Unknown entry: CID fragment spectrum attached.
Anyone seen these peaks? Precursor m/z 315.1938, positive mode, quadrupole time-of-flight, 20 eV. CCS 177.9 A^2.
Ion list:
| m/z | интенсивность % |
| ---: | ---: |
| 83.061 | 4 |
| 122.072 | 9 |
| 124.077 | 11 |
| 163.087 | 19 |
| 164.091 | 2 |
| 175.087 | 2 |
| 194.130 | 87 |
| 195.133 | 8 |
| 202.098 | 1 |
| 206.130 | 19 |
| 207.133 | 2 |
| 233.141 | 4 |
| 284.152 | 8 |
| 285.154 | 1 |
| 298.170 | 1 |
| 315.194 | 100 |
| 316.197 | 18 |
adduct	[M+H]+
neutral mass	314.1855
precursor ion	C16H23N6O+
fragments	206.130 C11H16N3O+; 194.130 C10H16N3O+; 163.087 C9H11N2O+
formula	C16H22N6O
rdbe	9
smiles	Cc1cc(NCC2CCC(=O)N(C)C2c2nccn2C)ncn1
